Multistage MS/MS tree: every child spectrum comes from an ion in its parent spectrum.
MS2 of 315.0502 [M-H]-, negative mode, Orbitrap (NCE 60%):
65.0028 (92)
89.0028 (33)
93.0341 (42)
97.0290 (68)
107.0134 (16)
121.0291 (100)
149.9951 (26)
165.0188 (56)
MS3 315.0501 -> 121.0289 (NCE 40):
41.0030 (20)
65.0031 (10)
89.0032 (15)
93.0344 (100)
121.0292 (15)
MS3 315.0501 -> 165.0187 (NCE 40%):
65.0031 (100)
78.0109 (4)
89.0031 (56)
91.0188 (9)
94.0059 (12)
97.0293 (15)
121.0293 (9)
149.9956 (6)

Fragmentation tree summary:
C16H11O7- -(C8H6O3)-> C8H5O4-
formula: C16H12O7
np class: Shikimates and Phenylpropanoids > Flavonoids
smiles: COc1cc(O)c2c(=O)c(O)c(-c3ccc(O)c(O)c3)oc2c1
name: Rhamnetin
reported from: Vellozia streptophylla, Chromolaena odorata, Vitis vinifera, among others
